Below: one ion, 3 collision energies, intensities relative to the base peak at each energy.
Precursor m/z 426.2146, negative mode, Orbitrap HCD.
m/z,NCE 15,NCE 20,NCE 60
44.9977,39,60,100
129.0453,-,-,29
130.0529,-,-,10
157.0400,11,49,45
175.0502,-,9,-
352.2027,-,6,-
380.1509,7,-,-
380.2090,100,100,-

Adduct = [M+HCOO]-
Formula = C21H27N5O2
Smiles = CC1(C)CN(C(=O)Cc2ccc(-n3cnnn3)cc2)CC2(CC3CCC2C3)O1
